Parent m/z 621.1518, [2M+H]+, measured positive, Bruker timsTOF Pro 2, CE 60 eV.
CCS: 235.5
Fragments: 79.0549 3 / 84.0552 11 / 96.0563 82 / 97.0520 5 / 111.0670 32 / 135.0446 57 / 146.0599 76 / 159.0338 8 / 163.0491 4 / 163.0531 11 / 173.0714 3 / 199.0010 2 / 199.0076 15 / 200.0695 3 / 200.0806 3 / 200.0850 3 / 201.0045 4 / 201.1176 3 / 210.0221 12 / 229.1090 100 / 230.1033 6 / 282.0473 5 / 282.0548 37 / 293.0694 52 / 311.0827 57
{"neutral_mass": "310.0736", "formula": "C12H14N4O4S", "smiles": "Cc1cc(S(=O)(=O)NCc2nncn2C)ccc1C(=O)O"}
